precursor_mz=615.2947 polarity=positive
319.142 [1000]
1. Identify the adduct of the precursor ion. [2M+Na]+
2. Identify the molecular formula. C18H20N2O2
3. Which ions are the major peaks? 319.142 C18H20N2NaO2+
4. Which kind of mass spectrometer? Bruker timsTOF Pro 2
5. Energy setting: 60 eV
6. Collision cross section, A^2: 260.2
